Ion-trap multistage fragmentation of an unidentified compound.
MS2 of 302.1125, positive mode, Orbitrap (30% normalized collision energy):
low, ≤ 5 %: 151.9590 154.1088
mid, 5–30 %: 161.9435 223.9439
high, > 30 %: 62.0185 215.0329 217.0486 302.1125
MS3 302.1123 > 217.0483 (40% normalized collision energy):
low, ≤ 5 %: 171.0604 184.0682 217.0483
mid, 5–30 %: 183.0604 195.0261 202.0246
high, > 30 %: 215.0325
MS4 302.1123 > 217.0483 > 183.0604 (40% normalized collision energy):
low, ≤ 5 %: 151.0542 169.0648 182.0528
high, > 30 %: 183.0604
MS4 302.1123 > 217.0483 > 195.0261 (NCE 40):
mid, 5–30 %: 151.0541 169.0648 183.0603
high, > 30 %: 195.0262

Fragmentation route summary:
C16H17FN3S+ -(C3H7N3)-> C13H10FS+ -(H2S)-> C13H8F+
C16H17FN3S+ -(C3H7N3)-> C13H10FS+ -(FH3)-> C13H7S+
{"adduct": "[M+H]+", "formula": "C16H16FN3S", "smiles": "Fc1ccc(Sc2ccccc2CNC2=NCCN2)cc1"}
